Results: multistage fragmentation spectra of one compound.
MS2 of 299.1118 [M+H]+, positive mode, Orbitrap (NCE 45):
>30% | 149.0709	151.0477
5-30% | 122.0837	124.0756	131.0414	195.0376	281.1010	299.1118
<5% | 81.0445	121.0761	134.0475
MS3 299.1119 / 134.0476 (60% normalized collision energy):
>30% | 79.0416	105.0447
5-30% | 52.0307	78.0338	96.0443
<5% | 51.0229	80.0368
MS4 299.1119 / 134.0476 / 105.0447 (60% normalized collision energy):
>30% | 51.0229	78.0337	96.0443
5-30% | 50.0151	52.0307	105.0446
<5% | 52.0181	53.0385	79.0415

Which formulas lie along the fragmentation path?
C13H14F3N4O+, minus C6H8F3N2 gives C7H6N2O+, minus CHO gives C6H5N2+
- Neutral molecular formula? C13H13F3N4O
- Deduced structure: CCc1ccncc1NC(=O)c1ccn(CC(F)(F)F)n1
